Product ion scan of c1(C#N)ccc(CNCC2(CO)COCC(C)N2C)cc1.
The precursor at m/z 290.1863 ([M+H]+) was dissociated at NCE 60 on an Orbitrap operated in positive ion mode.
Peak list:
70.0648 100 C4H8N+
86.0961 97 C5H12N+
72.0804 92 C4H10N+
44.0493 72 C2H6N+
116.0491 47 C8H6N+
102.0910 43 C5H12NO+
71.0726 36 C4H9N+
128.1067 26 C7H14NO+
100.0753 23 C5H10NO+
57.0333 22 C3H5O+
59.0489 19 C3H7O+
140.1067 18 C8H14NO+
